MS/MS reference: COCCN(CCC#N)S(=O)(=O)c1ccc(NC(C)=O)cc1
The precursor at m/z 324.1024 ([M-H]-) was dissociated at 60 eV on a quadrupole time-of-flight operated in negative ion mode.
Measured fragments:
m/z height ion
134.025 38
133.053 94 C8H7NO-
118.029 100 C7H4NO-
106.030 5
92.051 4 C6H6N-
91.043 22 C6H5N-
Collision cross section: 187.7
